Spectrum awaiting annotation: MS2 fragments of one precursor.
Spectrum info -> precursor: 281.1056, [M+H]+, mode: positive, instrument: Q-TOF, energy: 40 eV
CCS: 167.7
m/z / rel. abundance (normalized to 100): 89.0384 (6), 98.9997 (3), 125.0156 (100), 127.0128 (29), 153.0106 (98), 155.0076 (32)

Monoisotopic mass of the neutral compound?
280.0979
Calculated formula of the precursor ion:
C14H18ClN2O2+
Annotate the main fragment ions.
153.0106 C8H6ClO+, 125.0156 C7H6Cl+, 89.0384 C7H5+
Any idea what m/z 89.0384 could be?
C7H5+
Neutral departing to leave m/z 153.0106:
C6H12N2O
Diagnostic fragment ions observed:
125.0156 = chlorobenzyl
Provide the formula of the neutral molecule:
C14H17ClN2O2
Double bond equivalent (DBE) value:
7
Functional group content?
amide, lactam, benzene ring, aryl chloride
Assigned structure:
Cc1c(Cl)cccc1C(=O)NCC1CCCC(=O)N1
